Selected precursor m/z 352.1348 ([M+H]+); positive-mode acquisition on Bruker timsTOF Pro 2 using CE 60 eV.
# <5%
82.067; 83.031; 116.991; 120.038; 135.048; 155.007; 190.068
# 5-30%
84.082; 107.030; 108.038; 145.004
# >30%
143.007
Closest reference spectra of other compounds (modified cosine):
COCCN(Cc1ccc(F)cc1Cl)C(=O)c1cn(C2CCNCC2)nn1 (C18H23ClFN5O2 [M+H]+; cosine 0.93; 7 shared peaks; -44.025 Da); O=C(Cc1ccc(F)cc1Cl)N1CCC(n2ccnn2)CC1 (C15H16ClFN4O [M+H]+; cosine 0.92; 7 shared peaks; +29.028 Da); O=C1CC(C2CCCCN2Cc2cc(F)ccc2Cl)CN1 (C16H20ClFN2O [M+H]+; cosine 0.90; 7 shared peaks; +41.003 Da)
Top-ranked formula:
C16H19ClFN5O
Which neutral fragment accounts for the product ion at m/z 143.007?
C9H15N5O
Structurally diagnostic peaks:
84.082 = tetrahydropyridinium (piperidine type)
SMILES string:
CN(Cc1ccc(F)cc1Cl)C(=O)c1cn(C2CCNCC2)nn1
